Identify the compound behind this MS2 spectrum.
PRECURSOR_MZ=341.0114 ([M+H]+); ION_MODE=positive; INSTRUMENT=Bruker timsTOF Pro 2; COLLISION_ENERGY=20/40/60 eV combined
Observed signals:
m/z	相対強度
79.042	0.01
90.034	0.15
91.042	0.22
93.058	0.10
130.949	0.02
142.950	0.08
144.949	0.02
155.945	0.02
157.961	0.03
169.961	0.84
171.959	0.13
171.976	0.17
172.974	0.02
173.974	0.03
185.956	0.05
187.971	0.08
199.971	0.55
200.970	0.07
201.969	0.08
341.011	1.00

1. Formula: C11H12BrF3N2O2
2. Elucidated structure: COc1ncc(Br)cc1CNC(=O)C(C)C(F)(F)F
3. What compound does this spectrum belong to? N-[(5-bromo-2-methoxypyridin-3-yl)methyl]-3,3,3-trifluoro-2-methylpropanamide
